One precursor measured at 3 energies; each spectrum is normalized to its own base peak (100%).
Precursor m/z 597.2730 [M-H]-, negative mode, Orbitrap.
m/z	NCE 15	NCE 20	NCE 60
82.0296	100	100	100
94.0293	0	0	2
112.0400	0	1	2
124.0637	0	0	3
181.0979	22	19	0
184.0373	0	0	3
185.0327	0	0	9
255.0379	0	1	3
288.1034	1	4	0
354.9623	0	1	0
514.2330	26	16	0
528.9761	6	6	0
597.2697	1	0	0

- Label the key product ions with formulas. 181.0979 C9H13N2O2-, 82.0296 C4H4NO-
- Which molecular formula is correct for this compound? C31H39FN4O7
- Name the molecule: Rupintrivir
- Proposed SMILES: CCOC(=O)C=CC(CC1CCNC1=O)NC(=O)C(CC(=O)C(NC(=O)c1cc(C)on1)C(C)C)Cc1ccc(F)cc1
